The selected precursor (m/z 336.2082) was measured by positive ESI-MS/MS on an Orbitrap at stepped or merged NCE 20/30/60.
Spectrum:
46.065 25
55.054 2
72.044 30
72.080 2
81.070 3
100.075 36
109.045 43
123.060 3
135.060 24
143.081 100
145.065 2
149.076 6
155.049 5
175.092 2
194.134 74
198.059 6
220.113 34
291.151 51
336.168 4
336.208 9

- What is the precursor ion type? [M+H]+
- Candidate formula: C18H26FN3O2
- Structural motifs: amide, urea, benzene ring, piperidine, aryl fluoride
- Report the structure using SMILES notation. CN(C)C(=O)CCNC(=O)N1CCC(Cc2cccc(F)c2)CC1
